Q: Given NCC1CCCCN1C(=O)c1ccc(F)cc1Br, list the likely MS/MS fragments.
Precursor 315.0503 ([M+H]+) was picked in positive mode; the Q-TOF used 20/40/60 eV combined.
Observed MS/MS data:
INTENSE (over 30%) at m/z 172.9400 [C6H3BrF+], 200.9361 [C7H3BrFO+], 298.0248 [C13H14BrFNO+].
MODERATE (5 to 30%) at m/z 94.0219 [C6H3F+], 98.0972 [C6H12N+], 315.0509 [C13H17BrFN2O+].
FAINT (up to 5%) at m/z 81.0705 [C6H9+], 186.9557.
Ion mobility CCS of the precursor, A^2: 162.0
